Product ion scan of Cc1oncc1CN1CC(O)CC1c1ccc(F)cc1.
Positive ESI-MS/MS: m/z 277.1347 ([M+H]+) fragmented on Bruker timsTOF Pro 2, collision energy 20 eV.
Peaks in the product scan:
over 30%: [164.088 [C10H11FN+] 96.045 [C5H6NO+] 277.135 [C15H18FN2O2+] 182.098 [C10H13FNO+]]
5 to 30%: [259.124 [C15H16FN2O+] 147.061 [C10H8F+] 180.082 [C10H11FNO+]]
up to 5%: [135.061 [C9H8F+] 162.071 [C10H9FN+] 123.061 [C8H8F+]]
Collision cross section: 161.8
